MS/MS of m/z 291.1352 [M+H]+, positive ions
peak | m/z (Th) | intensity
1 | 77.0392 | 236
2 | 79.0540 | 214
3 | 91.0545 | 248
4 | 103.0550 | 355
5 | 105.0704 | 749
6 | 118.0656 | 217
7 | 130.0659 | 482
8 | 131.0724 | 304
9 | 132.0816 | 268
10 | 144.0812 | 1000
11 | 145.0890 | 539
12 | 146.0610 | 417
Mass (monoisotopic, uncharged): 290.1267. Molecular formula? C15H18N2O4. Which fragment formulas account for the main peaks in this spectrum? 146.0610 C9H8NO+; 145.0890 C10H11N+; 144.0812 C10H10N+; 130.0659 C9H8N+; 105.0704 C8H9+. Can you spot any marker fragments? 77.0392 = phenyl. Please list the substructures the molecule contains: carboxylic acid; amide; lactam; benzene ring. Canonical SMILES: C(=O)(O)CNC(=O)C1CCN(c2cc(C)cc(C)c2)C1=O. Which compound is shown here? 2-{[1-(3,5-dimethylphenyl)-2-oxopyrrolidin-3-yl]formamido}acetic acid. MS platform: Bruker timsTOF Pro 2. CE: 60 eV. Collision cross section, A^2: 237.3.
